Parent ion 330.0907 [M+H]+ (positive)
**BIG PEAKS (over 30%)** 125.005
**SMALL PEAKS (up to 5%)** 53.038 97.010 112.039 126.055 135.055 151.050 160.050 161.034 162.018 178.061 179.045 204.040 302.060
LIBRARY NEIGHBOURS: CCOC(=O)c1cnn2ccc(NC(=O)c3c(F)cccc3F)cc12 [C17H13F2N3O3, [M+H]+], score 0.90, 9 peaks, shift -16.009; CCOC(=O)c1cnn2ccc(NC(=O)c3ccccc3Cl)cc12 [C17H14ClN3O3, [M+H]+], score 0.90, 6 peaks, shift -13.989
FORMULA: C16H15N3O3S
FRAGMENTS: 161.034 C8H5N2O2+; 135.055 C7H7N2O+; 125.005 C6H5OS+
RDBE: 11
SMILES: CCOC(=O)c1cnn2ccc(NC(=O)c3cc(C)cs3)cc12
INSTRUMENT: Orbitrap ID-X
COLLISION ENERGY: NCE 60
